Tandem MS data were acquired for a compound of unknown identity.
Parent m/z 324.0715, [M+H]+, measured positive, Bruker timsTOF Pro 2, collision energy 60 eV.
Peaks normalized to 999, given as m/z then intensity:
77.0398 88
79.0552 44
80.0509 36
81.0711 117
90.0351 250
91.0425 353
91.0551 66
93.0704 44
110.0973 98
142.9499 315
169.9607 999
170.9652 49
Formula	C14H18BrN3O
Name	2-(3-bromo-6-methylpyridine-2-carbonyl)-octahydrocyclopenta[c]pyrrol-3a-amine
Smiles	Cc1ccc(Br)c(C(=O)N2CC3CCCC3(N)C2)n1
